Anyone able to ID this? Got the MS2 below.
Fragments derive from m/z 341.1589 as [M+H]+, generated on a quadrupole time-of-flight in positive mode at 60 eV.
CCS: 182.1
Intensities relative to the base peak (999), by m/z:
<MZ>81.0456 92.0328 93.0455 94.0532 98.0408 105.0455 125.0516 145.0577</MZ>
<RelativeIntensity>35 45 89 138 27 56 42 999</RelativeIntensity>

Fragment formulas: 145.0577 C6H7F2N2+. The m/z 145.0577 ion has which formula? C6H7F2N2+. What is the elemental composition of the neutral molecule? C16H19F3N4O. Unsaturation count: 8. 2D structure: Fc1cccnc1OC1CCN(Cc2cnn(CC(F)F)c2)CC1. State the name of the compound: 2-[(1-{[1-(2,2-difluoroethyl)-1H-pyrazol-4-yl]methyl}piperidin-4-yl)oxy]-3-fluoropyridine.
